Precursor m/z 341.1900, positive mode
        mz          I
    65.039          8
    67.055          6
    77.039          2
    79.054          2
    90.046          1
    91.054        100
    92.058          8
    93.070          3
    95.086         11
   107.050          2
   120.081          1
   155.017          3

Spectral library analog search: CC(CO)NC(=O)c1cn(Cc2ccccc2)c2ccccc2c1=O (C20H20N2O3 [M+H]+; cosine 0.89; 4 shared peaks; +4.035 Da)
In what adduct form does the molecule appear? [M+H]+
Formulas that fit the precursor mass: C17H28N2O3S (+1.9 ppm), C20H24F4 (+3.9 ppm), C12H29ClN6OS (+4.5 ppm), C12H26F2N6OS (-8.7 ppm); 41 CHNOPSFCl formulas within 10 ppm
What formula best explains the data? C17H28N2O3S
Are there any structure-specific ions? 91.054 = benzyl/tropylium, 77.039 = phenyl
Predicted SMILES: O=S(=O)(c1cccc(CN(C)C2(CO)CCCCC2)c1)N(C)C
Instrument: Bruker timsTOF Pro 2
Energy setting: 60 eV
Collision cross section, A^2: 184.8
